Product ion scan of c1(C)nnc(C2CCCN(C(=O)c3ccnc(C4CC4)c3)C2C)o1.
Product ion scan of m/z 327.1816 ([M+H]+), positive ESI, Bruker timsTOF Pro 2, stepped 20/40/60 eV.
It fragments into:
dominant [> 30 %] at m/z 327.1831 [C18H23N4O2+].
intermediate [5–30 %] at m/z 91.0545 92.0507 [C6H6N+] 118.0654 [C8H8N+] 119.0730 [C8H9N+] 120.0809 [C8H10N+] 146.0603 [C9H8NO+] 165.1027 [C9H13N2O+] 299.1873 [C17H23N4O+].
minor [≤ 5 %] at m/z 148.0761 [C9H10NO+] 270.1609 286.1555.
CCS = 178.9
